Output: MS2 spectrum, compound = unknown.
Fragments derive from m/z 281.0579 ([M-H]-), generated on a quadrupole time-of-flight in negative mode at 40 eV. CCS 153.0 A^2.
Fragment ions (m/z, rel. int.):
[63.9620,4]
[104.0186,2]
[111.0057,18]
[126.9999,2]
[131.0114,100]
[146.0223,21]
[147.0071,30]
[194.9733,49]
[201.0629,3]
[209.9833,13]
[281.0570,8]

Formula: C10H13F3N2O2S
Name: N-(1-amino-2-methylpropan-2-yl)-3,4,5-trifluorobenzene-1-sulfonamide
Smiles: CC(C)(CN)NS(=O)(=O)c1cc(F)c(F)c(F)c1
